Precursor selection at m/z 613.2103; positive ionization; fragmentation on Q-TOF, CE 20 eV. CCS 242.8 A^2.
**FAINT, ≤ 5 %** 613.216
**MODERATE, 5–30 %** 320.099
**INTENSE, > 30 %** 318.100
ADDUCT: [2M+Na]+
NEUTRAL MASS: 295.1103
FORMULA: C12H17N5O2S
